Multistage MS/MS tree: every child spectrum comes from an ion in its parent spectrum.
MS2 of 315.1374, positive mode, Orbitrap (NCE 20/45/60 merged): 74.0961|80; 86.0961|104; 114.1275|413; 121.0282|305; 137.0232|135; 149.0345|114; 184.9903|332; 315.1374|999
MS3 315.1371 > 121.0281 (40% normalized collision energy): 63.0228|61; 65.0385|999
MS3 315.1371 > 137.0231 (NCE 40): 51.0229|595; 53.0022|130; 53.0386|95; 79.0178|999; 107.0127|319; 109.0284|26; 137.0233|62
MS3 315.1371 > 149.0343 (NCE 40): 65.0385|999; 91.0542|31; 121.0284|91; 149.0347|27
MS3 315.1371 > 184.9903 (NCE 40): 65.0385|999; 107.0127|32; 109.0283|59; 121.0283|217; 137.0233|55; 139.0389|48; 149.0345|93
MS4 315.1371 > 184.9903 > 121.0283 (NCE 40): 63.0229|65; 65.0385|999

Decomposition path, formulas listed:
C14H23N2O4S+ -(C7H18N2O2S)-> C7H5O2+
C14H23N2O4S+ -(C7H18N2)-> C7H5O4S+ -(O2S)-> C7H5O2+
Adduct	[M+H]+
Formula	C14H22N2O4S
Smiles	CCN(CC)C(C)CNS(=O)(=O)c1ccc2c(c1)OCO2
